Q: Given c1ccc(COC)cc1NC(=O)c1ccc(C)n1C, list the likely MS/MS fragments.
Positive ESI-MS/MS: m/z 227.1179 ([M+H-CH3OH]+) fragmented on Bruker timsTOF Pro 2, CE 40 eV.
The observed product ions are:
#1 77.0395, 9 (C6H5+)
#2 93.0582, 7 (C6H7N+)
#3 94.0661, 23 (C6H8N+)
#4 95.0736, 4 (C6H9N+)
#5 104.0504, 9 (C7H6N+)
#6 122.0610, 100 (C7H8NO+)
#7 132.0450, 35 (C8H6NO+)
#8 143.0738, 4
#9 154.0659, 4
#10 167.0731, 8
#11 168.0810, 6
#12 169.0781, 5 (C11H9N2+)
#13 171.0684, 3
#14 179.0606, 4 (C12H7N2+)
#15 183.0930, 9 (C12H11N2+)
#16 193.0765, 11 (C13H9N2+)
#17 194.0839, 4 (C13H10N2+)
#18 197.0716, 9 (C12H9N2O+)
#19 211.0875, 41 (C13H11N2O+)
#20 225.1027, 3
